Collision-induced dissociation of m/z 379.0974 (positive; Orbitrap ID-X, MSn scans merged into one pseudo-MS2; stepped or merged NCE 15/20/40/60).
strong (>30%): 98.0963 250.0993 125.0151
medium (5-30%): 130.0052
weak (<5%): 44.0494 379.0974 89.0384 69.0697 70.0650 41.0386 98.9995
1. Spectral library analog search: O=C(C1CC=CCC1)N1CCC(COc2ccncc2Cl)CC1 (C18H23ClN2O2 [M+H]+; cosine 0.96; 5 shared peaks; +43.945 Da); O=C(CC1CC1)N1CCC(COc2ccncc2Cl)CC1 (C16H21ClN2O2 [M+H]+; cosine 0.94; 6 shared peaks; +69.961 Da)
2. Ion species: [M+H]+
3. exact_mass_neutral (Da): 378.0902
4. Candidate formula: C19H20Cl2N2O2
5. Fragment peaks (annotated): 250.0993 C14H17ClNO+; 130.0052 C5H5ClNO+; 125.0151 C7H6Cl+; 98.0963 C6H12N+
6. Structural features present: amide; benzene ring; pyridine; piperidine; aryl chloride
7. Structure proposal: O=C(Cc1ccccc1Cl)N1CCC(COc2ccncc2Cl)CC1
